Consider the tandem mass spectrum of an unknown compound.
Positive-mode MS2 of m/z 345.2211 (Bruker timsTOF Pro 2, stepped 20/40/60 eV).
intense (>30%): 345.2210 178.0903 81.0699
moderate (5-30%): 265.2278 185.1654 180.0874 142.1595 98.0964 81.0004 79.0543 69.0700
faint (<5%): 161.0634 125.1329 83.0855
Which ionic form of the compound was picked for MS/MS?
[M+H]+
Suggest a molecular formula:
C17H32N2O3S
Structure, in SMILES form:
CC1(C)CCCC(CNC(=O)NC2CCCC(S(C)(=O)=O)C2)C1
